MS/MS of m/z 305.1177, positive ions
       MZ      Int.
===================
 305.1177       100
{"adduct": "[M+H]+", "formula": "C20H16O3", "instrument": "Orbitrap ID-X", "collision_energy": "20% (normalized)"}
